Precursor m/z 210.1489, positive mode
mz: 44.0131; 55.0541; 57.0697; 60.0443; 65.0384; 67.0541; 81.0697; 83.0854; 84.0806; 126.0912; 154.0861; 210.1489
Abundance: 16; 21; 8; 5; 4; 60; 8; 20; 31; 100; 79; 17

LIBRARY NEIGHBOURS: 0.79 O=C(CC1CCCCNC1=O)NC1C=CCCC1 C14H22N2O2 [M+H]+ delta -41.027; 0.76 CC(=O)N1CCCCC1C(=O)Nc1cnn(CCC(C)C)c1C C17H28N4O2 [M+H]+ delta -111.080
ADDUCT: [M+H-H2O]+
CANDIDATE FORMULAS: C12H21NO3 (+0.2 ppm)
FORMULA: C12H21NO3
NEUTRAL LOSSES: C4H8 (butene) to 154.0861
SMILES: CC(C)(C)NC(=O)CC1(C(=O)O)CCCC1
INSTRUMENT: Orbitrap ID-X, MSn scans merged into one pseudo-MS2
COLLISION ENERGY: merged NCE 15/20/40/60
